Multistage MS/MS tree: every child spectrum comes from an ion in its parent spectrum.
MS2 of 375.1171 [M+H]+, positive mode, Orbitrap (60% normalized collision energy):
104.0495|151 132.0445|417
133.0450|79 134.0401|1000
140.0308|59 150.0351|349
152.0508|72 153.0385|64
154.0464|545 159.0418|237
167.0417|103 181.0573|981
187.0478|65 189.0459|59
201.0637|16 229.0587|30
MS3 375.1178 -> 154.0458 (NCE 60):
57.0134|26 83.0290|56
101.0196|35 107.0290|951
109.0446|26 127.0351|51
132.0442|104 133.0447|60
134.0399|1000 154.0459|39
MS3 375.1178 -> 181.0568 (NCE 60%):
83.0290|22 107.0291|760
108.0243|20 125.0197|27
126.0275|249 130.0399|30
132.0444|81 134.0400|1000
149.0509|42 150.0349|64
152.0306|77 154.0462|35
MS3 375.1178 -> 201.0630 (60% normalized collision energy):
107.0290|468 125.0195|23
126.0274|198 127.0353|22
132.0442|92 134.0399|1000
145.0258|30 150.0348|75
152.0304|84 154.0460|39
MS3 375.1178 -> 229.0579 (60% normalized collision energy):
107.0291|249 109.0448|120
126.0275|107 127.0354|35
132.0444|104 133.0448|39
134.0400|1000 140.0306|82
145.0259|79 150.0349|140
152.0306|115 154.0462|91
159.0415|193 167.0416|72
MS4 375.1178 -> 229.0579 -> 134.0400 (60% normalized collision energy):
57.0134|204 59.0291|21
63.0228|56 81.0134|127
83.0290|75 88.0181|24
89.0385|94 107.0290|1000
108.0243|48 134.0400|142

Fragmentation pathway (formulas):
C17H14F3N6O+ -(C9H8FN5O)-> C8H6F2N+
C17H14F3N6O+ -(C8H7FN4O)-> C9H7F2N2+
C17H14F3N6O+ -(C8H6N4O)-> C9H8F3N2+
C17H14F3N6O+ -(C7H6N4)-> C10H8F3N2O+ -(C2H3F2NO)-> C8H5FN+
- Formula: C17H13F3N6O
- Class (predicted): Tetrazoles
- Assigned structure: N(=Cc1ccccc1C(F)(F)F)NC(=O)Cn1nnc(-c2ccccc2)n1
